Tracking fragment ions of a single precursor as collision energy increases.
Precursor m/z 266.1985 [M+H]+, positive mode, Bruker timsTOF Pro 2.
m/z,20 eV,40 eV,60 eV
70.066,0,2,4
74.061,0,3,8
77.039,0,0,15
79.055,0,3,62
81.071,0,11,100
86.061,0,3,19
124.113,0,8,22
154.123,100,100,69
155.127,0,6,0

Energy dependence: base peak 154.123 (C9H16NO+) at low CE -> 81.071 (C6H9+) at high CE.
fragments: 154.123 C9H16NO+; 124.113 C8H14N+; 86.061 C4H8NO+; 81.071 C6H9+; 79.055 C6H7+; 77.039 C6H5+
formula: C13H23N5O
smiles: CCCn1nnnc1CN1CCOC2(CCCC2)C1
